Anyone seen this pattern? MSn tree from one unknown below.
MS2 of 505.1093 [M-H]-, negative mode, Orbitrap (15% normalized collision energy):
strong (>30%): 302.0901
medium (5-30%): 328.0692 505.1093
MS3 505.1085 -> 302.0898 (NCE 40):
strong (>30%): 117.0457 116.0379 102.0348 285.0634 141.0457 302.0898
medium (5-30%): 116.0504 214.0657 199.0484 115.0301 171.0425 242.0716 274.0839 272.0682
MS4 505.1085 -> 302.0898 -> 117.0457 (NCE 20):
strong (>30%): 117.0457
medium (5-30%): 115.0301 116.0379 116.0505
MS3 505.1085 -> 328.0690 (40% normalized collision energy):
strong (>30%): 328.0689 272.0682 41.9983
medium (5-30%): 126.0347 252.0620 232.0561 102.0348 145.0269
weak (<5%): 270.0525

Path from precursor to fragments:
C24H15F6N4O2- -(C8H4F3NO2)-> C16H11F3N3- -(C9H6F3N)-> C7H5N2-
FORMULA: C24H16F6N4O2
CLASS: Stilbenes
SMILES: N#Cc1ccc(CC(=NNC(=O)Nc2ccc(OC(F)(F)F)cc2)c2cccc(C(F)(F)F)c2)cc1
NAME: Metaflumizone
